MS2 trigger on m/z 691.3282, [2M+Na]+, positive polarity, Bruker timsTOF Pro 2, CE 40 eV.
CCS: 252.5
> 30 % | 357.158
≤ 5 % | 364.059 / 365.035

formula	C18H23FN2O3
fragments	357.158 C18H23FN2NaO3+
